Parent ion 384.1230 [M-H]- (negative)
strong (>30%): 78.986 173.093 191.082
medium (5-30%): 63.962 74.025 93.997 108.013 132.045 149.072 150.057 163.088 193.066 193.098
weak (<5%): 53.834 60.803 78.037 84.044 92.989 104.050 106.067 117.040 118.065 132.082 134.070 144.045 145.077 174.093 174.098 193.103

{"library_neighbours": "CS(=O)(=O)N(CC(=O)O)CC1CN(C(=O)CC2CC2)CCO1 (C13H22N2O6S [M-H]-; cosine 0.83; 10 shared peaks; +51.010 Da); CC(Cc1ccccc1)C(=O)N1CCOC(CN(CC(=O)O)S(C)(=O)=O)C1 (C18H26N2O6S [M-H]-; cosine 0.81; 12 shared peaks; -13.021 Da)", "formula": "C16H23N3O6S", "smiles": "CS(=O)(=O)N(CC(=O)O)CC1CN(C(=O)CCc2ccncc2)CCO1", "instrument": "Bruker timsTOF Pro 2", "collision_energy": "60 eV", "ccs": "184.5"}
